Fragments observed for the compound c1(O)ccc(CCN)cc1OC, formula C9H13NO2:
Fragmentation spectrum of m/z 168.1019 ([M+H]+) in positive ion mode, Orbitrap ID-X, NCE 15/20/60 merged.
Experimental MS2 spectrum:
S, > 30 %: m/z 91.054,151.076
M, 5–30 %: m/z 65.038,119.049
W, ≤ 5 %: m/z 79.054,95.049,136.052
